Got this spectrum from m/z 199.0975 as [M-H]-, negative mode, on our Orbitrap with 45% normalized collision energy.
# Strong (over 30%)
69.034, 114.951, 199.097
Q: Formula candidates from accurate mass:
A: C10H16O4 (-0.4 ppm)
Q: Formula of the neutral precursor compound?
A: C10H16O4
Q: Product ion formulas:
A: 69.034 C4H5O-
Q: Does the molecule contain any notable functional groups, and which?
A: carboxylic acid
Q: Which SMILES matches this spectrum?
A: O=C(O)C1CCOC2(CCOCC2)C1
